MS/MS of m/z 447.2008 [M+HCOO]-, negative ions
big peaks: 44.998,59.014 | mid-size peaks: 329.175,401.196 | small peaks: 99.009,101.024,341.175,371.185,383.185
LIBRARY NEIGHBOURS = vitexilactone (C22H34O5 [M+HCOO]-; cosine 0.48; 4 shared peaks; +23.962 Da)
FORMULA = C23H30O6
PRECURSOR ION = C24H31O8-
DIAGNOSTIC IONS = 59.014 = acetate or sugar cross-ring ion
CLASS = Lipids and lipid-like molecules > Steroids and steroid derivatives > Pregnane steroids
NP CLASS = Terpenoids; Steroids; Pregnane steroids
SMILES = CC(=O)OCC(=O)C1(O)CCC2C3CCC4=CC(=O)C=CC4(C)C3C(O)CC21C
NAME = prednisolone acetate
REPORTED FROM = Rehmannia glutinosa
INSTRUMENT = Orbitrap ID-X
COLLISION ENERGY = NCE 20%
